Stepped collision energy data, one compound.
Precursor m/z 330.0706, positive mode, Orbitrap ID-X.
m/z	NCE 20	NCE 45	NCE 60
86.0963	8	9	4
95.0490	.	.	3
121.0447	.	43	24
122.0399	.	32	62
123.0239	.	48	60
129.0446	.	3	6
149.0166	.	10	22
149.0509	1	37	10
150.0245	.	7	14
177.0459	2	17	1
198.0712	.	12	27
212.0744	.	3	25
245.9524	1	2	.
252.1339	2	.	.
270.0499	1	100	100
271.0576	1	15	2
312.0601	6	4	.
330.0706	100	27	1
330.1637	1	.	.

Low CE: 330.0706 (C16H13FN3O2S+) most intense. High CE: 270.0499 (C14H9FN3S+) most intense.
1. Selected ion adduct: [M+H]+
2. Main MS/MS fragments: 270.0499 C14H9FN3S+
3. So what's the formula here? C16H12FN3O2S
4. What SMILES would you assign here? O=C(O)CSc1nnc(-c2ccc(F)cc2)n1-c1ccccc1
